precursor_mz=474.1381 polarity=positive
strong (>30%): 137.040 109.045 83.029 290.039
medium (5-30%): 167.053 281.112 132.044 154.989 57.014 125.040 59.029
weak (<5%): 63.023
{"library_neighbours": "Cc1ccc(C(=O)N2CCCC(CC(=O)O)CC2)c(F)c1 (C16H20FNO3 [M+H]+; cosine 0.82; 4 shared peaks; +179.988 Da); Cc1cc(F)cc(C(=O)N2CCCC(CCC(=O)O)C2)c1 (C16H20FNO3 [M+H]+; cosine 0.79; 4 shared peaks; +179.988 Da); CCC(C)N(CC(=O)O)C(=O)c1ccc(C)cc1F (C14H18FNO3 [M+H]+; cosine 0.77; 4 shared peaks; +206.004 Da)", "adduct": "[M+H]+", "formula": "C27H21ClFN3O2", "fragments": "290.039 C15H10ClFNO2+; 137.040 C8H6FO+; 109.045 C7H6F+", "diagnostic_ions": "109.045 = fluorobenzyl", "groups": "amide, benzene ring, aryl fluoride, aryl chloride", "name": "Lixivaptan", "smiles": "C1c2ccccc2N(C(=O)c2ccc(NC(=O)c3cc(F)ccc3C)cc2Cl)Cc2cccn21", "instrument": "Orbitrap ID-X, MSn scans merged into one pseudo-MS2", "collision_energy": "stepped or merged NCE 20/30/40/60"}
